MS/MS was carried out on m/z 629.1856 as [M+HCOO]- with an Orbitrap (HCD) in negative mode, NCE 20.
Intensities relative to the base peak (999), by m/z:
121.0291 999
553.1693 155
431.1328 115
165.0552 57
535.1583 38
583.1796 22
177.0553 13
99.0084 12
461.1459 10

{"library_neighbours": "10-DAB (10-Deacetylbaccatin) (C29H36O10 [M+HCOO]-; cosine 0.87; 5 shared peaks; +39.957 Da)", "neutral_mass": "584.1894", "formula": "C30H32O12", "fragments": "553.1693 C29H29O11-, 535.1583 C29H27O10-, 431.1328 C22H23O9-, 165.0552 C9H9O3-, 121.0291 C7H5O2-", "smiles": "CC12CC3(O)OC(O1)C1(COC(=O)c4ccccc4)C3CC21OC1OC(COC(=O)c2ccccc2)C(O)C(O)C1O", "name": "Benzoylpaeoniflorin", "reported_from": "Paeonia lactiflora, Paeonia emodi, Paeonia rockii and others"}
